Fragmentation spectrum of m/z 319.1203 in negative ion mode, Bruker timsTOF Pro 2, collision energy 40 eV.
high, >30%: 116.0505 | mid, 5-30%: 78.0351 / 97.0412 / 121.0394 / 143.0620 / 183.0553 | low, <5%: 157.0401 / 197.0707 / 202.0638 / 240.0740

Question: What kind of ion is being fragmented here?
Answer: [M-H]-
Question: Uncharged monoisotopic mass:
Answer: 320.1273
Question: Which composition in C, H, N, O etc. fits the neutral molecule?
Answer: C18H16N4O2
Question: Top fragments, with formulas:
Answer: 197.0707 C12H9N2O-; 183.0553 C11H7N2O-; 143.0620 C9H7N2-; 121.0394 C6H5N2O-; 116.0505 C8H6N-; 97.0412 C4H5N2O-; 78.0351 C5H4N-
Question: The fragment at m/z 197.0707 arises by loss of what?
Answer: C6H6N2O
Question: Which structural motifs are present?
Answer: amide; lactam; nitrile; benzene ring; pyridine
Question: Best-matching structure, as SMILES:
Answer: N#Cc1ccc(CN2CCC(NC(=O)c3ccncc3)C2=O)cc1
